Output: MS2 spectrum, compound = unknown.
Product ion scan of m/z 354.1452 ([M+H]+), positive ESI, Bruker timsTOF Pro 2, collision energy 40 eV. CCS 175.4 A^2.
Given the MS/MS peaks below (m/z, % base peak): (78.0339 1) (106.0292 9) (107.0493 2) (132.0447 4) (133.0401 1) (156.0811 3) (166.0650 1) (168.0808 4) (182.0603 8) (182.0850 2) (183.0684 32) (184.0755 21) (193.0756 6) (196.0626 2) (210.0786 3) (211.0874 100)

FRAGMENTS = 211.0874 C13H11N2O+; 193.0756 C13H9N2+; 184.0755 C12H10NO+; 183.0684 C12H9NO+; 182.0603 C12H8NO+; 168.0808 C12H10N+; 132.0447 C8H6NO+; 106.0292 C6H4NO+
FORMULA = C19H19N3O4
SMILES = O=C(Nc1cccc(CNC(=O)C2(C(=O)O)CCC2)c1)c1ccncc1
